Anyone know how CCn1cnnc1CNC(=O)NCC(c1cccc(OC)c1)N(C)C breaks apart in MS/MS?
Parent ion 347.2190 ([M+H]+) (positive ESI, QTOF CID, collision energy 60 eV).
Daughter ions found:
110.072 : 100; 82.040 : 41; 98.071 : 36; 158.061 : 26; 153.077 : 18; 70.040 : 17; 133.053 : 11; 121.065 : 8; 118.065 : 8; 161.048 : 6; 127.098 : 5; 135.068 : 5
Collision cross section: 180.6
